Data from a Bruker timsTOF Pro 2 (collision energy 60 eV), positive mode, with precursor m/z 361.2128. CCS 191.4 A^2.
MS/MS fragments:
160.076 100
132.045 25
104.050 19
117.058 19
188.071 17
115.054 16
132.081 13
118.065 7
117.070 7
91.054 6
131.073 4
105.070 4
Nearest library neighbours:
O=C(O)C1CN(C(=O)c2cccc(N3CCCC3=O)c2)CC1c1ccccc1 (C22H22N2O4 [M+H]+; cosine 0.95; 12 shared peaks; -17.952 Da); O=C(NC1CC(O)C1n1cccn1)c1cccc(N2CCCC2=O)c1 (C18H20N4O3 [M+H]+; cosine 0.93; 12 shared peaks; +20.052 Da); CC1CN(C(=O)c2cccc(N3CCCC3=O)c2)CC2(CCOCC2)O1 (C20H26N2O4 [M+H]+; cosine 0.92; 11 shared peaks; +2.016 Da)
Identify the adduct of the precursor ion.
[M+H]+
Enter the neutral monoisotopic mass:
360.2049
Provide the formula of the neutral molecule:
C20H28N2O4
Proposed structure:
CC(OC(=O)c1cccc(N2CCCC2=O)c1)C(=O)N(C(C)C)C(C)C
